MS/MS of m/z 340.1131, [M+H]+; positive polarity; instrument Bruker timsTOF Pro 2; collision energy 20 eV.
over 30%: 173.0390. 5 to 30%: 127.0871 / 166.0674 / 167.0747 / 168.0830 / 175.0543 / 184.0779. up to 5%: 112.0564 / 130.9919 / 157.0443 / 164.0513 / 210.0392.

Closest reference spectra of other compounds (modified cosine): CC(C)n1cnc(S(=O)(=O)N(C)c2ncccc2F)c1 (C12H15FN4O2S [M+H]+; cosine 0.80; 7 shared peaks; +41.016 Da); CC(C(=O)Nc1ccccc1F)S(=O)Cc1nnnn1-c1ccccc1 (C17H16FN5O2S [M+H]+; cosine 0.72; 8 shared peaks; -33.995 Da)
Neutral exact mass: 339.1053
Molecular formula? C15H18FN3O3S
MS2 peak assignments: 210.0392 C10H9FNOS+, 168.0830 C9H11FNO+, 166.0674 C9H12NS+, 127.0871 C6H11N2O+
Total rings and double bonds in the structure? 8
Substructures: amide, benzene ring, aryl fluoride
Candidate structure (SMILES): c1(C(C)C)noc(CS(=O)C(C)C(=O)Nc2cccc(F)c2)n1
